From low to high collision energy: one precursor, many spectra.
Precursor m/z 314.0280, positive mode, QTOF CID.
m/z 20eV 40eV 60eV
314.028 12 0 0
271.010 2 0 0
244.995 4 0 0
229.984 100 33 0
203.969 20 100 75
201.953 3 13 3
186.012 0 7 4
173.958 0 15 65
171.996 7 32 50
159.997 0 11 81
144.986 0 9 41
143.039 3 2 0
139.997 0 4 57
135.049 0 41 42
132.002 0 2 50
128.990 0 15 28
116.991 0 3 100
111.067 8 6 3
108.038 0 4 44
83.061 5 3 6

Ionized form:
[M+H]+
Determine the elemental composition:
C11H9ClFN5OS
Give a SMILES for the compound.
CC(Sc1nc2cc(F)cc(Cl)c2o1)c1nnnn1C
